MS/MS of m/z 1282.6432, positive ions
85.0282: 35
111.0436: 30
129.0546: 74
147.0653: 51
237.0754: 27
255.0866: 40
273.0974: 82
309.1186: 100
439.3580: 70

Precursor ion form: [M+NH4]+. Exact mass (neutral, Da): 1264.6088. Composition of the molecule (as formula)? C60H96O28. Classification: Lipids and lipid-like molecules > Prenol lipids > Terpene glycosides. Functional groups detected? carboxylic acid; ester; alcohol; glycoside. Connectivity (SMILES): CC1OC(OC2C(CO)OC(OCC3OC(OC(=O)C45CCC(C)(C)CC4C4=CCC6C7(C)CCC(OC8OC(C(=O)O)C(O)C(OC9OC(CO)C(O)C(O)C9O)C8O)C(C)(C)C7CCC6(C)C4(C)CC5)C(O)C(O)C3O)C(O)C2O)C(O)C(O)C1O. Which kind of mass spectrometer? Orbitrap ID-X. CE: 20% (normalized).
